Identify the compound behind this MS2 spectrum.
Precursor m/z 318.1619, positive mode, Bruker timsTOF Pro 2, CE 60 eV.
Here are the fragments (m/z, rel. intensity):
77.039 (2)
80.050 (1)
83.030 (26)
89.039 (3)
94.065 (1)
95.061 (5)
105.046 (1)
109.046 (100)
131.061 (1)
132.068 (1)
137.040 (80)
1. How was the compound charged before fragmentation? [M+H]+
2. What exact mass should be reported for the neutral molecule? 317.1540
3. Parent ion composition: C17H21FN3O2+
4. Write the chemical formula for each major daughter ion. 137.040 C8H6FO+, 109.046 C7H6F+
5. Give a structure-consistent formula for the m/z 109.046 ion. C7H6F+
6. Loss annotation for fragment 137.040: C9H15N3O
7. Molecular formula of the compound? C17H20FN3O2
8. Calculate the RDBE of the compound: 9
9. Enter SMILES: Cc1cccc(C(=O)N2CC(CO)C(c3cnn(C)c3)C2)c1F
